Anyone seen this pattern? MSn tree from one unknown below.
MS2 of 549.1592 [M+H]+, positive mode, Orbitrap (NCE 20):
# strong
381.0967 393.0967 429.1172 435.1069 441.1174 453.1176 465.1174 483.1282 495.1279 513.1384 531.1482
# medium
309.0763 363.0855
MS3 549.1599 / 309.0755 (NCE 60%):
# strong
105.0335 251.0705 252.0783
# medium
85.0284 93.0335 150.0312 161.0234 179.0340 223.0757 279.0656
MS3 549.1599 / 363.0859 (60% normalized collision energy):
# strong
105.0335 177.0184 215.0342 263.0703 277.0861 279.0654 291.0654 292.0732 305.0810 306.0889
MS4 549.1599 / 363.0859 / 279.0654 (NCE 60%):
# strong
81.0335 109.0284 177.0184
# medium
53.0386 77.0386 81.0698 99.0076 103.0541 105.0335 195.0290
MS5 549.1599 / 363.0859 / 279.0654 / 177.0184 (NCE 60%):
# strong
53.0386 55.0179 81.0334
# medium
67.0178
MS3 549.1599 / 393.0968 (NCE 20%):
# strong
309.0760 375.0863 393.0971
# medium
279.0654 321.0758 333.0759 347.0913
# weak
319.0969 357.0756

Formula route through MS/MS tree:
C26H29O13+, minus C8H16O8 gives C18H13O5+
C26H29O13+, minus C5H14O7 gives C21H15O6+, minus C4H4O2 gives C17H11O4+
C26H29O13+, minus C4H12O6 gives C22H17O7+
What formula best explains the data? C26H28O13. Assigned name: Chrysin 6-C-glucoside 8-C-arabinoside. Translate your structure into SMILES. O=c1cc(-c2ccccc2)oc2c(C3OCC(O)C(O)C3O)c(O)c(C3OC(CO)C(O)C(O)C3O)c(O)c12. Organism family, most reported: Lamiaceae.
